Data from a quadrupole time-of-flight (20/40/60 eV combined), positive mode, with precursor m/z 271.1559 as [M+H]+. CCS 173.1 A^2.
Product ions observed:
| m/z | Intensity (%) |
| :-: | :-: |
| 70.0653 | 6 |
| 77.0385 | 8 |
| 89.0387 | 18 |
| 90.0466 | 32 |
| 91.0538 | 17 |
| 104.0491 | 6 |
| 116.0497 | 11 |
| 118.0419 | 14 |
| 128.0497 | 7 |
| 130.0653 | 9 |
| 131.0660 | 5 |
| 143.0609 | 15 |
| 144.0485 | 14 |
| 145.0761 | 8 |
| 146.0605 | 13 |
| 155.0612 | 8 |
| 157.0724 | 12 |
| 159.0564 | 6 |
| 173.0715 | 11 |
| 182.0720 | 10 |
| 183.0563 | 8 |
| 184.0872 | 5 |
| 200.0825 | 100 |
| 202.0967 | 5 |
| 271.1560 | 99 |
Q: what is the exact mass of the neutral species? 270.1481. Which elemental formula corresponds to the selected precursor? C15H19N4O+. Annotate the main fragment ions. 200.0825 C11H10N3O+, 173.0715 C10H9N2O+, 146.0605 C9H8NO+, 143.0609 C9H7N2+, 116.0497 C8H6N+, 91.0538 C7H7+, 90.0466 C7H6+, 89.0387 C7H5+. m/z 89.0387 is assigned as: C7H5+. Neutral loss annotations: C4H9N (pyrrolidine) to 200.0825. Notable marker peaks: 91.0538 = benzyl/tropylium. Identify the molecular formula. C15H18N4O. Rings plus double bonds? 9. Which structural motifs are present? amide, tertiary amine, benzene ring, pyrrolidine, pyrazole. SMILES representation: c1ccc(C(=O)Nc2cc[nH]n2)cc1CN1CCCC1. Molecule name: N-(1H-pyrazol-3-yl)-3-[(pyrrolidin-1-yl)methyl]benzamide.
